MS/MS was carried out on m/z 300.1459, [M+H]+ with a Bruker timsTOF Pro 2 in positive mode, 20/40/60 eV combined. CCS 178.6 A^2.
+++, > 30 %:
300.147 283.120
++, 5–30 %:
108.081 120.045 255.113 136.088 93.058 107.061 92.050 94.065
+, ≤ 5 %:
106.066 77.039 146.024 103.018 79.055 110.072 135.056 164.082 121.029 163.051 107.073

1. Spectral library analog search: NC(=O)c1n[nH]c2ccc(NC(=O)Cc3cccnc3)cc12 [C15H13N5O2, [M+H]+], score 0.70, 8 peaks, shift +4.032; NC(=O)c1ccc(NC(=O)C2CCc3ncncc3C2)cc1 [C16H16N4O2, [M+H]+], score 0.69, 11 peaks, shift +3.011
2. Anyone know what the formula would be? C15H17N5O2
3. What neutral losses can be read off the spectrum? H3N (ammonia) to 283.120
4. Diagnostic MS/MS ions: 77.039 = phenyl
5. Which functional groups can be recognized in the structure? amide; benzene ring
6. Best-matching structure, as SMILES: Cn1nnc2c1CC(C(=O)Nc1ccc(C(N)=O)cc1)CC2
